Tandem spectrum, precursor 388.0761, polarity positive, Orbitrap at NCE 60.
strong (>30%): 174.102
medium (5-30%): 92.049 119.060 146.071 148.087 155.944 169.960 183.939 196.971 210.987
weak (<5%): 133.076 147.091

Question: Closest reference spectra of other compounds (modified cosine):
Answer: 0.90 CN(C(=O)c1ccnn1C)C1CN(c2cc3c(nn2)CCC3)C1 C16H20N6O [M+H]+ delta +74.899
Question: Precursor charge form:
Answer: [M+H]+
Question: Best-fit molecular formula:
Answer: C17H18BrN5O
Question: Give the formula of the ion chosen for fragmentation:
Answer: C17H19BrN5O+
Question: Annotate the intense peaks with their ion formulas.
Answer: 183.939 C6H3BrNO+, 174.102 C10H12N3+, 148.087 C8H10N3+
Question: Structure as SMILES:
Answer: CN(C(=O)c1cncc(Br)c1)C1CN(c2cc3c(nn2)CCC3)C1
